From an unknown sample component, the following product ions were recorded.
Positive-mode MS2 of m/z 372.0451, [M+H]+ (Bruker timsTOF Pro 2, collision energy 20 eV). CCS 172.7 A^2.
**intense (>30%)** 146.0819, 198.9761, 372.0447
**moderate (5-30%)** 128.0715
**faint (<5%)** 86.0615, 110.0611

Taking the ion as [M+H]+, the neutral mass is 372.0451 - 1.0073 = 371.0378 Da.
The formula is C15H18BrNO5 (+2.7 ppm, RDBE 7).
Going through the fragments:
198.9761 C8H8BrO+, loss of C7H11NO4
146.0819 C6H12NO3+, loss of C9H7BrO2
128.0715 C6H10NO2+, loss of C9H9BrO3
Portions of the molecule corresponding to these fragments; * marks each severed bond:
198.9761 *Cc1cc(Br)ccc1OC
146.0819 *N1CCOC(CC(=O)O)C1
In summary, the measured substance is COc1ccc(Br)cc1CC(=O)N1CCOC(CC(=O)O)C1, of composition C15H18BrNO5.
